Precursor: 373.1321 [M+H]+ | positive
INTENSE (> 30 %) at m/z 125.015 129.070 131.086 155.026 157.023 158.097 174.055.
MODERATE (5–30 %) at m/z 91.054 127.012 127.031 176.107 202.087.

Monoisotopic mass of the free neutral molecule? 372.1241
Which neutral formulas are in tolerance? C13H27Cl2N4O2P (-0.1 ppm), C13H20F4N4O2S (+1.4 ppm), C20H21ClN2O3 (+2.0 ppm), C15H21ClF4N2O2 (+5.5 ppm); 112 CHNOPSFCl formulas within 10 ppm
Chemical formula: C20H21ClN2O3
Determine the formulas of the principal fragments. 158.097 C11H12N+; 155.026 C8H8ClO+; 131.086 C10H11+; 129.070 C10H9+; 125.015 C7H6Cl+
Any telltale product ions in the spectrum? 125.015 = chlorobenzyl, 91.054 = benzyl/tropylium
Name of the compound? N-[(2-chloro-6-methoxyphenyl)methyl]-3H-spiro[2-benzofuran-1,3'-pyrrolidine]-1'-carboxamide
Propose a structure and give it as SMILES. COc1cccc(Cl)c1CNC(=O)N1CCC2(C1)OCc1ccccc12
MS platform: Bruker timsTOF Pro 2
Which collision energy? 40 eV
Collision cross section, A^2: 188.9
